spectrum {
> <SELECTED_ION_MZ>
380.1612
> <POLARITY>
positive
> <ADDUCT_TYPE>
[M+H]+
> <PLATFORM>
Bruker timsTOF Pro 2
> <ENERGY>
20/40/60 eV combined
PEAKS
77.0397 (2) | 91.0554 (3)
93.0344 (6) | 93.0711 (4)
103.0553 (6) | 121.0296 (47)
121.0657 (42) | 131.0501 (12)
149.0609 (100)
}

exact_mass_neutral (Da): 379.1532
Elemental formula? C21H21N3O4
Going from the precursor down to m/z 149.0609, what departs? C12H13N3O2
Any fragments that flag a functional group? 77.0397 = phenyl
Total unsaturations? 13
Connectivity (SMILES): CCOc1ccccc1C(=O)N1CCOCC1c1nc(-c2ccccc2)no1
